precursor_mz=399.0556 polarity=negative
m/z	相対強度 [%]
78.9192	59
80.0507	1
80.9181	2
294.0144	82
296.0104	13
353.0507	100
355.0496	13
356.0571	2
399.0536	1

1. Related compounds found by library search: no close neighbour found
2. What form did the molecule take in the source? [M+HCOO]-
3. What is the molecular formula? C15H19BrN2O3
4. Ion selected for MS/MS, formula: C16H20BrN2O5-
5. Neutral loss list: CH2O2 (formic acid from the adduct) to 353.0507
6. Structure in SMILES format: NC(=O)CC1(O)CCCN(C(=O)Cc2ccccc2Br)C1
7. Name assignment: 2-{1-[2-(2-bromophenyl)acetyl]-3-hydroxypiperidin-3-yl}acetamide
8. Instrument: Bruker timsTOF Pro 2
9. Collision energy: stepped 20/40/60 eV
10. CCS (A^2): 182.7
